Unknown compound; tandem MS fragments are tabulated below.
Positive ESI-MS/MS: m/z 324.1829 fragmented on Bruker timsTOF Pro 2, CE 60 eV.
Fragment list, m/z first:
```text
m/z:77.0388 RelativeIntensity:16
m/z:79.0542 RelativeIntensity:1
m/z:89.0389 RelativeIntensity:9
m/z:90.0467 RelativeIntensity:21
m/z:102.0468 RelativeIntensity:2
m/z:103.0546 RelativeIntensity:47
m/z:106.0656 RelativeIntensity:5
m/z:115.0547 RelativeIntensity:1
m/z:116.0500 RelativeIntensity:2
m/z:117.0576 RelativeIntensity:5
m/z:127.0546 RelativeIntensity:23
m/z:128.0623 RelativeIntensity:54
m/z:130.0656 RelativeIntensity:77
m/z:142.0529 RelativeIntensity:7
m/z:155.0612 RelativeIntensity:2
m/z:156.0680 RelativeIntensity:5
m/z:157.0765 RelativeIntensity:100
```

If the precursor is [M+H]+, then M = 324.1829 - 1.0073 = 323.1756 Da.
Formula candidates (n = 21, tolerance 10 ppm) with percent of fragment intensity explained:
C15H22FN5O2 -0.4 ppm, 99%
C16H26N3O2P -2.0 ppm, 98%
C18H21N5O +3.1 ppm, 99%
C15H25N5OS -7.3 ppm, 98%
Fragment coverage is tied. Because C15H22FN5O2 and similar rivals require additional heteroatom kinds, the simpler C18H21N5O is chosen (+3.1 ppm; RDBE 11).
Formulas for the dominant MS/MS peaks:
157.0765 C10H9N2+, loss of C8H13N3O
130.0656 C9H8N+, loss of C9H14N4O
128.0623 C10H8+, loss of C8H14N5O
127.0546 C10H7+, loss of C8H15N5O
103.0546 C8H7+, loss of C10H15N5O
Portions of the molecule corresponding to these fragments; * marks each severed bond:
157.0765 *Cc1ccc(-n2cccn2)cc1
Structure: c1cnn(CC2CN(Cc3ccc(-n4cccn4)cc3)CCO2)c1 (C18H21N5O).
